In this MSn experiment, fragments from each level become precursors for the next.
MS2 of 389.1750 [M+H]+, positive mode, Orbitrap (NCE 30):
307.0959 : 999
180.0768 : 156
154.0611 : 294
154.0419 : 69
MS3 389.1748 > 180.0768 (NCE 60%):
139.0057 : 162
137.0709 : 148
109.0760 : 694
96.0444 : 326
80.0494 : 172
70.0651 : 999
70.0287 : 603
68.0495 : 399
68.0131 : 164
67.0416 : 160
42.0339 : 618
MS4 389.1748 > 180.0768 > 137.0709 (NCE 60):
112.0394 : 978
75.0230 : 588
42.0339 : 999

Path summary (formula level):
C20H26ClN4O2+ -(C12H16ClN)-> C8H10N3O2+ -(CHNO)-> C7H9N2O+
Formula	C20H25ClN4O2
Smiles	Clc1cccc(N2CCN(c3cc(=O)n(C4CCCCC4)c(=O)[nH]3)CC2)c1
